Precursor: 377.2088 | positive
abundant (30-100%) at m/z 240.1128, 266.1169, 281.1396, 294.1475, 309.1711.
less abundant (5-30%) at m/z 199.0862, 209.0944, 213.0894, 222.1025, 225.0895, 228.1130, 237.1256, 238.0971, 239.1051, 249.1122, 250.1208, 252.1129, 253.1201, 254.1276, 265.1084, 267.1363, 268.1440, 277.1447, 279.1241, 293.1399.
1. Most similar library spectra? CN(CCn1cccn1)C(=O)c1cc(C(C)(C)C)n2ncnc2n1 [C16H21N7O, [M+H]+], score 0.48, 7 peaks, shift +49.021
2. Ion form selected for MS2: [M+H]+
3. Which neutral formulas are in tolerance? C21H24N6O (+1.0 ppm), C13H25F5N6O (+1.4 ppm), C21H32N2S2 (+2.2 ppm); 31 CHNOPSFCl formulas within 5 ppm
4. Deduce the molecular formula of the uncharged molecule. C21H24N6O
5. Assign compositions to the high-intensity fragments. 309.1711 C18H21N4O+; 294.1475 C17H18N4O+; 281.1396 C16H17N4O+; 266.1169 C15H14N4O+; 240.1128 C14H14N3O+
6. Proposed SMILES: COc1ccccc1-c1c(C)nn2c(NCCCn3ccnc3)cc(C)nc12
7. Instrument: Orbitrap ID-X
8. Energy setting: NCE 60
